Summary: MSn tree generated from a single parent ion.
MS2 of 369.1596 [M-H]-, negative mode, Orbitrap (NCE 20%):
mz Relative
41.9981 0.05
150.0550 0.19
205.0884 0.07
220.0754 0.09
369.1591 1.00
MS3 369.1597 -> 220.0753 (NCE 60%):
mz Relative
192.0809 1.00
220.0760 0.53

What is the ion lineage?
C24H21N2O2- -(C9H11NO)-> C15H10NO-
1. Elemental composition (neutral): C24H22N2O2
2. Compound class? Organoheterocyclic compounds > Indoles and derivatives
3. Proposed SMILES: c1ccccc1C(CNC(=O)c1ccccc1OC)c1c[nH]c2ccccc12
